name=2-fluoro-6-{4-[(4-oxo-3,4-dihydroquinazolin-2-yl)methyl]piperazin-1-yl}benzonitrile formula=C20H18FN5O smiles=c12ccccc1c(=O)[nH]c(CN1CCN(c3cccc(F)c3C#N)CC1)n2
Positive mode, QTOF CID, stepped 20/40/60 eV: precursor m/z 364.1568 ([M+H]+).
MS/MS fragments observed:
big peaks (above 30% of base peak) | 364.157 [C20H19FN5O+], 218.109 [C12H13FN3+], 175.067 [C10H8FN2+], 147.036 [C8H4FN2+]
mid-size peaks (5-30%) | 203.086, 202.081, 188.063 [C10H7FN3+], 163.067 [C9H8FN2+], 148.056 [C9H7FN+]
small peaks (below 5%) | 190.080, 187.067 [C11H8FN2+], 177.080, 174.058 [C10H7FN2+], 150.071 [C9H9FN+], 149.052 [C8H6FN2+], 70.066 [C4H8N+]
CCS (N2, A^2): 187.0
